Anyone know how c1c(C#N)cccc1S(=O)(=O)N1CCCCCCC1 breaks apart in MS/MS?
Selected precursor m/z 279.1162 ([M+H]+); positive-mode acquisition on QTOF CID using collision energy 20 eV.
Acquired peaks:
intermediate (5–30 %) | 70.065 [C4H8N+] 97.101 [C7H13+] 98.097 [C6H12N+] 112.113 [C7H14N+]
dominant (> 30 %) | 113.120 [C7H15N+] 165.996 [C7H4NO2S+] 195.023 [C8H7N2O2S+] 279.116 [C14H19N2O2S+]
Collision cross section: 161.2
